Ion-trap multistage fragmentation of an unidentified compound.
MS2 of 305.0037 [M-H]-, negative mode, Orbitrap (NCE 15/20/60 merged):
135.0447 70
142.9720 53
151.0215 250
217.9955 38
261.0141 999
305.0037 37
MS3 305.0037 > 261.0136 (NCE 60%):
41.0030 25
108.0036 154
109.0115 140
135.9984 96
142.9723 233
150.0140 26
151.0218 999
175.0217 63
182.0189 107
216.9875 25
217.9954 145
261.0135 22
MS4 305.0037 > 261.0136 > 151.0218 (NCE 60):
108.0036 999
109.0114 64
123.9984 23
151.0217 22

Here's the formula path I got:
C15H10ClO3S- -(CO2)-> C14H10ClOS- -(C6H3Cl)-> C8H7OS-
Which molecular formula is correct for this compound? C15H11ClO3S
Suggested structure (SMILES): CC(=O)c1ccc(Sc2ccc(Cl)cc2C(=O)O)cc1
Name: 2-[(4-acetylphenyl)sulfanyl]-5-chlorobenzoic acid
